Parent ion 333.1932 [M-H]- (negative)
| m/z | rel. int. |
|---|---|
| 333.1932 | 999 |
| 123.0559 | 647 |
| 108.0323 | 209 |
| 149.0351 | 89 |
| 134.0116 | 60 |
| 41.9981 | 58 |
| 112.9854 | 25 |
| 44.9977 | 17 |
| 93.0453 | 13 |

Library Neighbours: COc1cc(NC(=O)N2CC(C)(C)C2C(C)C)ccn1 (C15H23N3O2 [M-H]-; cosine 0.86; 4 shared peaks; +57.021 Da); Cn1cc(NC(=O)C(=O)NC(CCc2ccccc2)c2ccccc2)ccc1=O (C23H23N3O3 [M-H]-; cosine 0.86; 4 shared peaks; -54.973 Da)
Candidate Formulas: C17H26N4O3 (0.0 ppm), C12H27ClN8O (+2.5 ppm), C16H30O7 (+4.0 ppm); 11 CHNOPSFCl formulas within 5 ppm
Formula: C17H26N4O3
Fragments: 149.0351 C7H5N2O2-; 123.0559 C6H7N2O-; 108.0323 C5H4N2O-
Diagnostic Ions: 41.9981 = cyanate
Smiles: COc1cc(NC(=O)N2CCN(C3CCOCC3)CC2C)ccn1
Instrument: Orbitrap ID-X
Collision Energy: stepped or merged NCE 20/45/60
